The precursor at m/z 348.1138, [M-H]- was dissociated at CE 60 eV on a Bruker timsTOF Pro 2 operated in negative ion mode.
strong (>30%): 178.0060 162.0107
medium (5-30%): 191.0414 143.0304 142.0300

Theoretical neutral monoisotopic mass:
349.1193
Formula:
C17H20ClN3O3
Annotate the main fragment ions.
162.0107 C9H5ClN-
Please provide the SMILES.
CN(CC(=O)O)CC1CN(c2ccnc3c(Cl)cccc23)CCO1
